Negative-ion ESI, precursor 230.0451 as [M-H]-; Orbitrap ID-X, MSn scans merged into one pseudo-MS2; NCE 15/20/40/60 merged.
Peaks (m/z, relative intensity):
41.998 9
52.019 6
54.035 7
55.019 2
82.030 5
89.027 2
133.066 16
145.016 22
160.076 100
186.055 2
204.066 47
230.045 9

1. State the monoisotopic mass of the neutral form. 231.0532
2. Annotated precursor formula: C12H8NO4-
3. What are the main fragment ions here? 145.016 C8H3NO2-, 54.035 C3H4N-, 41.998 CNO-
4. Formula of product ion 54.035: C3H4N-
5. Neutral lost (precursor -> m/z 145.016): C4H5O2
6. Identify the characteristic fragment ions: 41.998 = cyanate
7. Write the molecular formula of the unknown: C12H9NO4
8. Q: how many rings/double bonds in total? 9
9. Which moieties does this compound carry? carboxylic acid; imide; benzene ring
10. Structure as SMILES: C(=O)(O)c1ccc2c(c1)C(=O)N(CC=C)C2=O
